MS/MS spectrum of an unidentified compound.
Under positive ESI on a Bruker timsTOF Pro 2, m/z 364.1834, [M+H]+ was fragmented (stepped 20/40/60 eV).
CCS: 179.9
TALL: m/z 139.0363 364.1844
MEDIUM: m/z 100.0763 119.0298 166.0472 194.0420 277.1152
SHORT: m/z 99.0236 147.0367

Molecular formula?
C19H23F2N3O2
Structure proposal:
Fc1ccc(-c2nc(CN3CCC(CN4CCOCC4)C3)co2)cc1F
Chemical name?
4-[(1-{[2-(3,4-difluorophenyl)-1,3-oxazol-4-yl]methyl}pyrrolidin-3-yl)methyl]morpholine
